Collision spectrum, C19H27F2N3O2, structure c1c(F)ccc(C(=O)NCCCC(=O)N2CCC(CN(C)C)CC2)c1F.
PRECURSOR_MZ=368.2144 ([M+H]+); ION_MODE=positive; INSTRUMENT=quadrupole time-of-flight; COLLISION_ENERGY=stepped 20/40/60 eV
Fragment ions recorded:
m/z,rel. int.
96.081,2.5
98.097,32.3
113.020,7.2
126.128,8.1
141.015,72.1
143.155,2.4
166.123,4.7
211.182,13.6
226.068,3.7
368.216,100.0
Collision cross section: 178.1
